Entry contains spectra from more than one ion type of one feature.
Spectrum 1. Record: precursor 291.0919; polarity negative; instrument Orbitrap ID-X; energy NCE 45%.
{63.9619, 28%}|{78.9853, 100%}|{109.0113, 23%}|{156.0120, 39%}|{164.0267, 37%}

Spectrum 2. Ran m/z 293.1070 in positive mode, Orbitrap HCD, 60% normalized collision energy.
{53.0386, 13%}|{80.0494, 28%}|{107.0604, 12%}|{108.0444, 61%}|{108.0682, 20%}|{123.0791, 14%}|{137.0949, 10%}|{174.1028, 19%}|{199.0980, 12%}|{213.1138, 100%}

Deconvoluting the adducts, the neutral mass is 292.0992 from 291.0919 as [M-H]-; 292.0997 from 293.1070 as [M+H]+.
- Which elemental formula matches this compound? C13H16N4O2S
- Fragment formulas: from the [M+H]+ precursor, 213.1138 C12H13N4+; 123.0791 C6H9N3+; 108.0682 C6H8N2+; 107.0604 C6H7N2+; 80.0494 C5H6N+
- What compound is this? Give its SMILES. C(Nc1cc(CC)ncn1)c1ccc(S(C)(=O)=O)nc1
